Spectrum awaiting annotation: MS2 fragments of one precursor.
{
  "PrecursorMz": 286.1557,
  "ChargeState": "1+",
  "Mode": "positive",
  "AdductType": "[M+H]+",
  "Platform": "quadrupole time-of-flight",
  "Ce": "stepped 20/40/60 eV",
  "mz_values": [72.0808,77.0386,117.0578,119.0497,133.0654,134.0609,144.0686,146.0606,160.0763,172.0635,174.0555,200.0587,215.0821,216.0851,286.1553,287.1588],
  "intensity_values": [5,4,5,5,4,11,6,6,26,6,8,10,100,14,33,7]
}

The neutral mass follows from [M+H]+ as 286.1557 - 1.0073 = 285.1484 Da.
Even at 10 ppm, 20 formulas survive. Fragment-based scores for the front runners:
C9H19N9S 0.0 ppm, 60%
C8H21ClFN7O +1.4 ppm, 59%
C7H21FN7O2P +2.1 ppm, 79%
C16H19N3O2 +2.4 ppm, 91%
C13H23ClF3N +4.6 ppm, 57%
On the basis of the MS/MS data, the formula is C16H19N3O2 (+2.4 ppm; 9 rings and double bonds).
Top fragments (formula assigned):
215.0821 C12H11N2O2+, loss of C4H9N
200.0587 C11H8N2O2+, loss of C5H12N
172.0635 C10H8N2O+, loss of C6H12NO
144.0686 C9H8N2+, loss of C7H12NO2
77.0386 C6H5+, loss of C10H15N3O2; phenyl
72.0808 C4H10N+, loss of C12H10N2O2
For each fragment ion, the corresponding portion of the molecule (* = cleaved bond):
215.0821 *C(=O)c1nc(-c2cccc(OC)c2)[nH]c1C
77.0386 *c1cccc(*)c1
72.0808 *N1CC(C)C1
Annotation: COc1cccc(-c2nc(C(=O)N3CC(C)C3)c(C)[nH]2)c1, C16H19N3O2
